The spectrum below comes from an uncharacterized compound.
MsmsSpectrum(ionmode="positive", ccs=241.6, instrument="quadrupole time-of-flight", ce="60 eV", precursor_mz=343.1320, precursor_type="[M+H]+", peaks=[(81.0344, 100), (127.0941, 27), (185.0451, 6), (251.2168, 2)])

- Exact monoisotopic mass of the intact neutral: 342.1249
- What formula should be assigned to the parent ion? C15H23N2O5S+
- Key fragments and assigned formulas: 81.0344 C5H5O+
- Annotation, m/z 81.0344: C5H5O+
- Seeing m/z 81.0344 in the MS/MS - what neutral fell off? C10H18N2O4S
- Molecular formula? C15H22N2O5S
- Index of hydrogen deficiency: 6
- What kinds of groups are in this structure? amide; sulfonamide; furan
- What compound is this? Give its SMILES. C1(CS(=O)(=O)NCc2ccco2)CN(C(=O)C2CCOCC2)C1
